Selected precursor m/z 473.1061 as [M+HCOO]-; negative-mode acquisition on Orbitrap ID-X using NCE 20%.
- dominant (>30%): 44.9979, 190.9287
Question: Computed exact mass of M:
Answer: 428.1074
Question: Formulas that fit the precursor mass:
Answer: C21H21ClN4O2S (+1.2 ppm), C19H20N6O2S2 (-2.4 ppm), C13H25ClF3N2O6P (-2.8 ppm), C12H27Cl2FN4O5S (+3.7 ppm), C20H10F2N10 (+4.9 ppm); 142 CHNOPSFCl formulas within 5 ppm
Question: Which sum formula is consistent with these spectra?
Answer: C21H21ClN4O2S
Question: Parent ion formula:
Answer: C22H22ClN4O4S-
Question: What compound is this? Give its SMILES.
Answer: Cc1cc(OCc2nnc(SCC(=O)N3CCc4ccccc43)n2C)ccc1Cl
